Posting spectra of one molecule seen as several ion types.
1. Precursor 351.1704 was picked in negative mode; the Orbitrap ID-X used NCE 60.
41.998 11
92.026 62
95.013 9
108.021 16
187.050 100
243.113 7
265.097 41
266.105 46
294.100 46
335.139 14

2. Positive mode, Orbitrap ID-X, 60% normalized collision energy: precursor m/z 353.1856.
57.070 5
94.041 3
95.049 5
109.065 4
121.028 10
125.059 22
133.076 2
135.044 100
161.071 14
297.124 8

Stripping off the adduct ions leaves 352.1777 from 351.1704 as [M-H]-; 352.1783 from 353.1856 as [M+H]+.
{"formula": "C21H24N2O3", "fragments": "from the [M-H]- precursor, 294.100 C17H14N2O3-, 266.105 C16H14N2O2-, 265.097 C16H13N2O2-, 187.050 C10H7N2O2-, 92.026 C6H4O-", "smiles": "COc1cccc(C(=O)Nc2ccc3c(c2)CCC(=O)N3CC(C)C)c1"}
